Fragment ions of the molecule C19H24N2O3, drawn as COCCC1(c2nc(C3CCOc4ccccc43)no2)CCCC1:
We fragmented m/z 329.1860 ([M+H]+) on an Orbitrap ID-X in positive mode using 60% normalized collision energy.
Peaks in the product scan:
55.054	0.07 C4H7+
67.054	0.28 C5H7+
79.054	0.10 C6H7+
93.070	0.06 C7H9+
95.049	0.05 C6H7O+
95.085	0.71 C7H11+
103.054	0.09 C8H7+
105.070	1.00 C8H9+
120.044	0.09 C7H6NO+
130.065	0.12
133.064	0.42 C9H9O+
158.060	0.05 C10H8NO+
